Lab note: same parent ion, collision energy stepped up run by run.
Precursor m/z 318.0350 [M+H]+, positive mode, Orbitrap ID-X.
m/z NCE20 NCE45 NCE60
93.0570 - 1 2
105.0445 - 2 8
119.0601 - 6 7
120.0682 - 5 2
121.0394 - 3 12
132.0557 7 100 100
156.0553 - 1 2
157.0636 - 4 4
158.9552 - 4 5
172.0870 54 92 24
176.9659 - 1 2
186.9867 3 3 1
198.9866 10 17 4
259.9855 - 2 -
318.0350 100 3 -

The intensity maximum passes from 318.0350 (C13H13BrN5+) at low energy to 132.0557 (C7H6N3+) at high energy.
1. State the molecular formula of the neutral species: C13H12BrN5
2. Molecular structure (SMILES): N#Cc1ccc(N2CC(Cn3cc(Br)cn3)C2)nc1
